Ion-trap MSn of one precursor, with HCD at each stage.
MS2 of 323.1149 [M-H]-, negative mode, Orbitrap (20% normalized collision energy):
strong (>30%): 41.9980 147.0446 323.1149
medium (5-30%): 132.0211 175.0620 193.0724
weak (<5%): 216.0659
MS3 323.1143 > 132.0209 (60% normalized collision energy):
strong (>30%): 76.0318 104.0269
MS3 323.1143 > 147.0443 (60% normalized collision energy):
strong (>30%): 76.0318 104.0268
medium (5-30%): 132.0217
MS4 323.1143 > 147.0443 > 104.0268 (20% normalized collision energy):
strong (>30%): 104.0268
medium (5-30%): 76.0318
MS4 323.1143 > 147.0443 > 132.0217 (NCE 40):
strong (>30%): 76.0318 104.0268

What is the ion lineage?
C17H15N4O3- -(C8H8N4O)-> C9H7O2- -(C2H3O)-> C7H4O-
C17H15N4O3- -(C8H8N4O)-> C9H7O2- -(CH3)-> C8H4O2-
1. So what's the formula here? C17H16N4O3
2. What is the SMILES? c12oc(C(=O)NC3CN(c4cnccn4)C3)cc1cccc2OC
3. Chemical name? 7-methoxy-N-[1-(pyrazin-2-yl)azetidin-3-yl]-1-benzofuran-2-carboxamide
